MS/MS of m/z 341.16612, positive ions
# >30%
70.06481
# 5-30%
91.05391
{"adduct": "[M+H]+", "candidate_formulas": "C20H21FN2O2 (+0.4 ppm), C12H22F6N2O2 (+0.9 ppm), C21H25O2P (-1.1 ppm), C12H25FN4O4S (+2.3 ppm); 25 CHNOPSFCl formulas within 5 ppm", "formula": "C20H21FN2O2", "smiles": "Cc1ccc(F)cc1NC(=O)C1CCCN1C(=O)Cc1ccccc1", "name": "N-(5-fluoro-2-methylphenyl)-1-(2-phenylacetyl)pyrrolidine-2-carboxamide", "instrument": "Orbitrap ID-X", "collision_energy": "60% (normalized)"}
